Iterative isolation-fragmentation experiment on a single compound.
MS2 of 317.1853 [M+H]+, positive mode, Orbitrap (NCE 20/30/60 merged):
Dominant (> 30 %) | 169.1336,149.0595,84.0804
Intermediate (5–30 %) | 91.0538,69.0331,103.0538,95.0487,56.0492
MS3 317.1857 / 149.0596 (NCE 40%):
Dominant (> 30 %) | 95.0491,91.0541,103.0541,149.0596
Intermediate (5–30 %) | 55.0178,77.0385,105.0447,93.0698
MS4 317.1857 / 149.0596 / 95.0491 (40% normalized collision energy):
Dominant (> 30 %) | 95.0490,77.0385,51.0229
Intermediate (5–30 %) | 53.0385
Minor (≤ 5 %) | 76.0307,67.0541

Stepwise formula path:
C18H25N2O3+, minus C9H16N2O gives C9H9O2+, minus C3H2O gives C6H7O+
Question: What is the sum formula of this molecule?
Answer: C18H24N2O3
Question: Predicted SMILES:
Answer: CCc1ccc(O)c(C(=O)N2CCC(NC(=O)C3CC3)CC2)c1
